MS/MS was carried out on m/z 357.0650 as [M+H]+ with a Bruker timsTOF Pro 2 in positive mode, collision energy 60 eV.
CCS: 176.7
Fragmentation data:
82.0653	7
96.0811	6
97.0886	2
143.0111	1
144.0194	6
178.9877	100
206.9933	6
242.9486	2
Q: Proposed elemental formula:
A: C13H16ClF3N2O2S
Q: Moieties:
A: primary amine, sulfonamide, benzene ring, piperidine, trifluoromethyl, aryl chloride
Q: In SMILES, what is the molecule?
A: NCC1CCN(S(=O)(=O)c2ccc(C(F)(F)F)cc2Cl)CC1
